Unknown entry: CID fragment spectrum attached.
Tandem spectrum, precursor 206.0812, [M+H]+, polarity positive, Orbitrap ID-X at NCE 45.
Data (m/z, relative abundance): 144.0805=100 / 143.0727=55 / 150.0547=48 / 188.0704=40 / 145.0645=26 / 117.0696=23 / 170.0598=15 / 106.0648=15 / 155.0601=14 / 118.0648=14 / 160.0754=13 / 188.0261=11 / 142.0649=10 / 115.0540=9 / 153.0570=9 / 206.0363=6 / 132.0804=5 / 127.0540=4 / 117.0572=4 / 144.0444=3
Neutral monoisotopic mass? 205.0739. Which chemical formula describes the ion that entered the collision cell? C11H12NO3+. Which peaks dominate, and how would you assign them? 188.0704 C11H10NO2+; 170.0598 C11H8NO+; 150.0547 C8H8NO2+; 145.0645 C10H9O+; 144.0805 C10H10N+; 143.0727 C10H9N+; 117.0696 C9H9+; 106.0648 C7H8N+. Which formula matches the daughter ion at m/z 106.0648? C7H8N+. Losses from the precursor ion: H2O (water) to 188.0704, H4O2 (two waters) to 170.0598. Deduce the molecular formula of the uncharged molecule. C11H11NO3. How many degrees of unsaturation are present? 7. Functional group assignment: carboxylic acid, lactam, benzene ring. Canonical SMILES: O=C1CCCc2cc(C(=O)O)ccc2N1.
